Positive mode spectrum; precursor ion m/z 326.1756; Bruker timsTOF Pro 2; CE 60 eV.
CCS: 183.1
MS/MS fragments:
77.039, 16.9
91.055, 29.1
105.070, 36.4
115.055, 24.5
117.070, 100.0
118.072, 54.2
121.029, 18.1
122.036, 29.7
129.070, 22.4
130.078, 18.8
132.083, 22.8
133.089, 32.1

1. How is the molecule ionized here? [M+H]+
2. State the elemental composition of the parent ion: C20H24NO3+
3. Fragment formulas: 133.089 C9H11N+; 132.083 C9H10N+; 129.070 C10H9+; 122.036 C7H6O2+; 117.070 C9H9+; 115.055 C9H7+; 105.070 C8H9+; 91.055 C7H7+
4. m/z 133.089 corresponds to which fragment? C9H11N+
5. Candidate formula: C20H23NO3
6. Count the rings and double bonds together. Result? 10
7. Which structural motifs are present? amide, methoxy, benzene ring, pyrrolidine
8. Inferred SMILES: COc1ccccc1OCC(=O)N1CCC(c2cccc(C)c2)C1
